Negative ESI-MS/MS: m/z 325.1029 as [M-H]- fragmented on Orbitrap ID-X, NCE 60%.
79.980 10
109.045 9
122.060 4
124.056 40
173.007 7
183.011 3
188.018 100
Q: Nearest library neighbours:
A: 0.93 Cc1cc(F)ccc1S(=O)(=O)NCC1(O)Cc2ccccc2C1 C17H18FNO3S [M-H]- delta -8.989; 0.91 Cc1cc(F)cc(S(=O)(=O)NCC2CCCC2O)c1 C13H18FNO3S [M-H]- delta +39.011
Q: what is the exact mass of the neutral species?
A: 326.1100
Q: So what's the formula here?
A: C15H19FN2O3S
Q: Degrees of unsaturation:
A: 7
Q: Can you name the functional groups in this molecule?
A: alcohol, sulfonamide, benzene ring, aryl fluoride
Q: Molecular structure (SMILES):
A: c1c(S(=O)(=O)NCCC(O)c2cccn2C)ccc(F)c1C
